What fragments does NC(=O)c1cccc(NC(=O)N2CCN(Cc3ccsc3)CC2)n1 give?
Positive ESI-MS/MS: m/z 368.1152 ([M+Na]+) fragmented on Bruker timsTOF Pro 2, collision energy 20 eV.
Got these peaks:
High, above 30% of base peak: 186.028 [C7H5N3NaO2+]. Mid, 5-30%: 196.109, 368.117 [C16H19N5NaO2S+]. Low, below 5%: 205.077 [C9H14N2NaS+].
